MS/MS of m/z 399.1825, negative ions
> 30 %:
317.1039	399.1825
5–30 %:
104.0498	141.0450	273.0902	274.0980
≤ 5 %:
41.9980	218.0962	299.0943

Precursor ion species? [M-H]-
Formula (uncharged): C24H24N4O2
Structure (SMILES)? Cc1ccc(-n2[nH]c3c(cnc4ccc(C(=O)NC5CCCCC5)cc43)c2=O)cc1
Instrument: Orbitrap ID-X
Collision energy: 60% (normalized)
